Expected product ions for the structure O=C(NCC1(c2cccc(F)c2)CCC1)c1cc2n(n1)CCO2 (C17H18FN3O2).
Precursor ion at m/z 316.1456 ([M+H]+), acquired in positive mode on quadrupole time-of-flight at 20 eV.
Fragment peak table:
add_peak(109.045, 22) [C7H6F+] add_peak(137.035, 100) [C6H5N2O2+] add_peak(154.062, 44) [C6H8N3O2+] add_peak(163.092, 16) [C11H12F+] add_peak(316.146, 93) [C17H19FN3O2+]
